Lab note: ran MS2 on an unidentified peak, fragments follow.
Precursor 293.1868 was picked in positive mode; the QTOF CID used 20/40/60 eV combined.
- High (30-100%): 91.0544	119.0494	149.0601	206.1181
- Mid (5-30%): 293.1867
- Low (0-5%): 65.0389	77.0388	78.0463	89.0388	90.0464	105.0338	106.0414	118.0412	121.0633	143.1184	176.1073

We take [M+H]+, so the intact neutral weighs 293.1868 - 1.0073 = 292.1795 Da.
Entry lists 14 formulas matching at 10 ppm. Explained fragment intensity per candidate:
C16H24N2O3 +2.8 ppm, 99%
C10H25N6O2P +6.4 ppm, 30%
C9H21FN8O2 +8.1 ppm, 33%
The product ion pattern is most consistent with C16H24N2O3 (mass error +2.8 ppm, RDBE 6).
Main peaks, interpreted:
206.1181 C12H16NO2+, loss of C4H9NO
149.0601 C9H9O2+, loss of C7H16N2O
119.0494 C8H7O+, loss of C8H18N2O2
91.0544 C7H7+, loss of C9H18N2O3; benzyl/tropylium
90.0464 C7H6+, loss of C9H19N2O3
Candidate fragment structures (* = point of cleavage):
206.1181 *CN(CC)Cc1cccc(C(=O)OC)c1
149.0601 *Cc1cccc(C(=O)OC)c1
119.0494 *Cc1cccc(C(*)=O)c1
91.0544 *Cc1cccc(*)c1
The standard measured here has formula C16H24N2O3 and structure CCN(CC(=O)NC(C)C)Cc1cccc(C(=O)OC)c1.
